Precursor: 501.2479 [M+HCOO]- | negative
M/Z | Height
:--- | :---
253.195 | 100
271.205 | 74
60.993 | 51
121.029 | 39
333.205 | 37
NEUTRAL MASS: 456.2512
FORMULA: C27H36O6
CLASS: Lipids and lipid-like molecules > Prenol lipids > Diterpenoids
NP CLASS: Terpenoids; Diterpenoids
SMILES: C=C1C(O)C(OC(=O)c2ccccc2)C2C(C)(C(=O)O)CCCC2(C)C1CCC(C)=CCO
INSTRUMENT: Orbitrap ID-X
COLLISION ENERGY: NCE 20
